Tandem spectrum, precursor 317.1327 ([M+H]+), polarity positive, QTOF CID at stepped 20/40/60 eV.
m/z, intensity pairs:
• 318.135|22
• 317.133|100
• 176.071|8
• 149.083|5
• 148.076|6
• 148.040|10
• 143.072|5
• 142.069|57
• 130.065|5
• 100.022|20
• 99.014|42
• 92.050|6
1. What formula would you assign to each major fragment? 142.069 C7H12NS+; 100.022 C4H6NS+; 99.014 C4H5NS+
2. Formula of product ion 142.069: C7H12NS+
3. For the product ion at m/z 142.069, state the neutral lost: C10H9NO2
4. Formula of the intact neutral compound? C17H20N2O2S
5. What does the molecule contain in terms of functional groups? amide, phenol, benzene ring, thiazole
6. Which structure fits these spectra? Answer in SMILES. CC(C)Cc1ncc(C(=O)N2CCCc3cccc(O)c32)s1
7. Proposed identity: 1-[2-(2-methylpropyl)-1,3-thiazole-5-carbonyl]-1,2,3,4-tetrahydroquinolin-8-ol
